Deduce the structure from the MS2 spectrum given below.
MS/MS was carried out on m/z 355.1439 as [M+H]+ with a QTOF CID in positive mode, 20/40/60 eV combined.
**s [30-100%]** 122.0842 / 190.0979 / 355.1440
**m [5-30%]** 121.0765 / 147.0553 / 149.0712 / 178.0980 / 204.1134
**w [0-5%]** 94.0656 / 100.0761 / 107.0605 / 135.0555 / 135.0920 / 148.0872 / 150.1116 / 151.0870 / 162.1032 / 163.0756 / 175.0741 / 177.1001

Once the [M+H]+ adduct is accounted for, M = 355.1439 - 1.0073 = 354.1366 Da.
Mass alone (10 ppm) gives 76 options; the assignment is C15H22N4O4S, error +1.3 ppm, RDBE 7.
Main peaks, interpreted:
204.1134 C11H14N3O+, loss of C4H9NO3S
190.0979 C10H12N3O+, loss of C5H11NO3S
178.0980 C9H12N3O+, loss of C6H11NO3S
149.0712 C8H9N2O+, loss of C7H14N2O3S
147.0553 C8H7N2O+, loss of C7H16N2O3S
135.0555 C7H7N2O+, loss of C8H16N2O3S
122.0842 C7H10N2+, loss of C8H13N2O4S
121.0765 C7H9N2+, loss of C8H14N2O4S
107.0605 C6H7N2+, loss of C9H16N2O4S
The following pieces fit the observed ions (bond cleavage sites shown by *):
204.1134 *C1CN(C(=O)c2ccc(N(C)C)nc2)C1
149.0712 *C(=O)c1ccc(N(C)C)nc1
147.0553 *C(=O)c1ccc(N(C)C)nc1
122.0842 *c1ccc(N(C)C)nc1
The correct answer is N,N-dimethyl-5-[3-(morpholine-4-sulfonyl)azetidine-1-carbonyl]pyridin-2-amine, C15H22N4O4S, SMILES CN(C)c1ccc(C(=O)N2CC(S(=O)(=O)N3CCOCC3)C2)cn1.
